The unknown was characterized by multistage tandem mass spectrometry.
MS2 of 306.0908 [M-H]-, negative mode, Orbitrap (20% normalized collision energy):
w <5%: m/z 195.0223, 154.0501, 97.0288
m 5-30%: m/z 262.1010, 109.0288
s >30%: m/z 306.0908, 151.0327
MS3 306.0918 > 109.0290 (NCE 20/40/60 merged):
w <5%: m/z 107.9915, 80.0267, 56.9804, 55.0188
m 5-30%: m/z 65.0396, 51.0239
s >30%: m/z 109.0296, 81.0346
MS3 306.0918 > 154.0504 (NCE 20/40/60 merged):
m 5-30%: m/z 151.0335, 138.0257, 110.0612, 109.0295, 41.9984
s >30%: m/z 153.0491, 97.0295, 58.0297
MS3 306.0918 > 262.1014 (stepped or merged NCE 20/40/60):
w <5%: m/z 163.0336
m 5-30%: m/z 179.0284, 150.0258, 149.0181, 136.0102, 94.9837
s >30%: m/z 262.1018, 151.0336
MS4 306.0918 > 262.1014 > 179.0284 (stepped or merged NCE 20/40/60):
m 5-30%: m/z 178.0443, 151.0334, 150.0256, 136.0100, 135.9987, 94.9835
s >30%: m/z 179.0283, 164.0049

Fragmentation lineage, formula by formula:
C14H16N3O3S- -(C8H11N3OS)-> C6H5O2-
C14H16N3O3S- -(C7H8N2S)-> C7H8NO3-
C14H16N3O3S- -(CO2)-> C13H16N3OS- -(C5H9N)-> C8H7N2OS-
1. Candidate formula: C14H17N3O3S
2. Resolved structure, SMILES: Cc1nn(C)c2sc(C(=O)N3CCC(CC(=O)O)C3)cc12
